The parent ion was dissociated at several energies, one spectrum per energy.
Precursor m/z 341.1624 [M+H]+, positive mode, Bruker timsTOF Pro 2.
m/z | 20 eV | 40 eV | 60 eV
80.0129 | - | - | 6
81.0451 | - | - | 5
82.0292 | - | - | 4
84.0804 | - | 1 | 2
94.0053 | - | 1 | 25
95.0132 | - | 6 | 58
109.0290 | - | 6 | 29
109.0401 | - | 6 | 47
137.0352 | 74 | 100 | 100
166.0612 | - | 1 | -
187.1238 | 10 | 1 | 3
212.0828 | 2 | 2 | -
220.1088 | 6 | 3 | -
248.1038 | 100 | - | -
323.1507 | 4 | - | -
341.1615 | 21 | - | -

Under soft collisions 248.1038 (C12H14N3O3+) leads; under hard collisions 137.0352 (C6H5N2O2+) leads.
Q: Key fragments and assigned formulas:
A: 248.1038 C12H14N3O3+; 137.0352 C6H5N2O2+; 109.0401 C5H5N2O+
Q: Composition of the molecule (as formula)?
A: C18H20N4O3
Q: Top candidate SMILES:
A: Cn1nc(C(=O)N2CCCC(C(=O)Nc3ccccc3)C2)ccc1=O
